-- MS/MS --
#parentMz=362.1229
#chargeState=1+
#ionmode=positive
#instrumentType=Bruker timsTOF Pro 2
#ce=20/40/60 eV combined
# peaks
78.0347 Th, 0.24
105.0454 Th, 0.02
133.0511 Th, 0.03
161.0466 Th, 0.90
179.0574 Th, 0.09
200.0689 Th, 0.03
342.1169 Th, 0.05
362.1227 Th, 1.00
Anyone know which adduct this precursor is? [M+H]+. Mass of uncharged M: 361.1150. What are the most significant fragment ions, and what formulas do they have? 342.1169 C17H14F2N5O+; 161.0466 C7H5N4O+. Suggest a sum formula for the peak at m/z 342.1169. C17H14F2N5O+. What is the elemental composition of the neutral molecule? C17H14F3N5O. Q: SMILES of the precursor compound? Cn1nnc2c(C(=O)N3CCCc4c3cccc4C(F)(F)F)ccnc21.
